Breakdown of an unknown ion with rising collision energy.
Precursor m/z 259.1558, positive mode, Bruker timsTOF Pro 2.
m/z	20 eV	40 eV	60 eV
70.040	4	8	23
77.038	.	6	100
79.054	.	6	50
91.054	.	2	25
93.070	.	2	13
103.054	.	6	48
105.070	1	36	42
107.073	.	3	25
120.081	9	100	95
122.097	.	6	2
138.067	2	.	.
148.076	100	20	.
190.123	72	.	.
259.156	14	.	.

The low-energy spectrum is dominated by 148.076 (C9H10NO+), the high-energy spectrum by 77.038 (C6H5+).
1. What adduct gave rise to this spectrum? [M+H]+
2. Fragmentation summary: 190.123 C12H16NO+; 148.076 C9H10NO+; 120.081 C8H10N+; 107.073 C7H9N+; 105.070 C8H9+; 103.054 C8H7+; 93.070 C7H9+; 91.054 C7H7+
3. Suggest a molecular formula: C14H18N4O
4. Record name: N-(2,4-dimethylphenyl)-3-(1H-1,2,4-triazol-1-yl)butanamide
5. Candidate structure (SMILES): Cc1ccc(NC(=O)CC(C)n2cncn2)c(C)c1
